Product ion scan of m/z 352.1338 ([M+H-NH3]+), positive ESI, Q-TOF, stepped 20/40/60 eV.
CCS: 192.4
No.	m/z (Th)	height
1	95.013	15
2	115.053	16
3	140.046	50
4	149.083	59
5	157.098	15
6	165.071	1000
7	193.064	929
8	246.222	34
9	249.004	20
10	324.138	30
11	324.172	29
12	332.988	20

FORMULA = C24H20N2O2
NAME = (3S)-2-(9H-fluorene-3-carbonyl)-1,2,3,4-tetrahydroisoquinoline-3-carboxamide
SMILES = NC(=O)C1Cc2ccccc2CN1C(=O)c1ccc2c(c1)-c1ccccc1C2
